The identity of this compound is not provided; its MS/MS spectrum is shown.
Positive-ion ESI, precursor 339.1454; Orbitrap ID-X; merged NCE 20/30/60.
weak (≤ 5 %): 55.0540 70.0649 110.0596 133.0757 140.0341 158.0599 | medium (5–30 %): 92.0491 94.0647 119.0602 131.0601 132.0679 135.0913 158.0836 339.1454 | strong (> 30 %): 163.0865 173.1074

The [M+H]+ assignment implies a neutral mass of 339.1454 - 1.0073 = 338.1381 Da.
How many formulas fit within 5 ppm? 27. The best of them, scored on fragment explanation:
C18H18N4O3 +0.7 ppm, 100%
C15H19FN4O4 -2.7 ppm, 100%
C16H23N2O4P -4.2 ppm, 100%
Tied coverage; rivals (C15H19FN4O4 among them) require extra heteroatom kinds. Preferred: C18H18N4O3, +0.7 ppm, RDBE 12.
My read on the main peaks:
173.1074 C11H13N2+, loss of C7H6N2O3
163.0865 C9H11N2O+, loss of C9H8N2O2
158.0836 C10H10N2+, loss of C8H9N2O3
158.0599 C10H8NO+, loss of C8H11N3O2
133.0757 C8H9N2+, loss of C10H10N2O3
132.0679 C8H8N2+, loss of C10H11N2O3
131.0601 C8H7N2+, loss of C10H12N2O3
119.0602 C7H7N2+, loss of C11H12N2O3
92.0491 C6H6N+, loss of C12H13N3O3
Verdict: n1cc(C(=O)O)ccc1C(=O)NC(c1nc2ccccc2[nH]1)C(C)C (formula C18H18N4O3).
